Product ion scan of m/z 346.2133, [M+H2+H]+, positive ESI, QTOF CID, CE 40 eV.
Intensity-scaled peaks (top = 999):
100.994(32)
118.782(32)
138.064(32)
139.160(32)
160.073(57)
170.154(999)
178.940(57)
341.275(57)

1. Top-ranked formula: C19H25N3O3
2. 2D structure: O=C1CN(C(=O)CN2CCC(C3CCCO3)CC2)c2ccccc2N1
